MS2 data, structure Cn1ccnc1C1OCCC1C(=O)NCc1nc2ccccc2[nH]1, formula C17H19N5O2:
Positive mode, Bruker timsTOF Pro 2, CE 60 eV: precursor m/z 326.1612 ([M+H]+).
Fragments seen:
77.039 : 5 [C6H5+]; 81.045 : 6 [C4H5N2+]; 83.061 : 9 [C4H7N2+]; 95.060 : 7 [C5H7N2+]; 97.029 : 14 [C5H5O2+]; 104.050 : 21 [C7H6N+]; 107.061 : 29 [C6H7N2+]; 109.040 : 13 [C5H5N2O+]; 111.056 : 22 [C5H7N2O+]; 119.061 : 15 [C7H7N2+]; 120.069 : 19 [C7H8N2+]; 121.076 : 23 [C7H9N2+]; 122.084 : 23 [C7H10N2+]; 123.092 : 20 [C7H11N2+]; 131.061 : 100 [C8H7N2+]; 133.077 : 30 [C8H9N2+]; 135.092 : 18 [C8H11N2+]; 149.072 : 5 [C8H9N2O+]; 153.103 : 7 [C8H13N2O+]; 179.082 : 4 [C9H11N2O2+]
CCS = 174.3
